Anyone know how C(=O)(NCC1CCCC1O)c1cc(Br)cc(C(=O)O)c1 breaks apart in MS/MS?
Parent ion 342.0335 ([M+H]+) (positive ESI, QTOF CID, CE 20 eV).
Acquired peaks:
strong (>30%): 81.0700 [C6H9+] 98.0967 [C6H12N+] 342.0334 [C14H17BrNO4+]
medium (5-30%): 244.9455 325.0085 [C14H14BrO4+]
weak (<5%): 226.9347 [C8H4BrO3+]
